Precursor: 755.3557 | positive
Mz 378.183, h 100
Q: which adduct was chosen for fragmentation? [2M+H]+
Monoisotopic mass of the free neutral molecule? 377.1739
Give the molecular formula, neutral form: C22H23N3O3
Which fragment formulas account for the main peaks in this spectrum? 378.183 C22H24N3O3+
Which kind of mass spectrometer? Bruker timsTOF Pro 2
Collision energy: 20 eV
Collision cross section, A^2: 281.0
